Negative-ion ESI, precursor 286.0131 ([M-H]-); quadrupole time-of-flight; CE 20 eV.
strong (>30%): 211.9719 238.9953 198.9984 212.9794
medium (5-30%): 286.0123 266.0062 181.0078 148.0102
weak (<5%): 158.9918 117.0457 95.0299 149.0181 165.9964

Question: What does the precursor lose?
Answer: FH (hydrogen fluoride) to 266.0062
Question: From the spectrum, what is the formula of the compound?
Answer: C10H10FN3O2S2
Question: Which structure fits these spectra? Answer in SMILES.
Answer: CCc1nnc(NS(=O)(=O)c2ccccc2F)s1
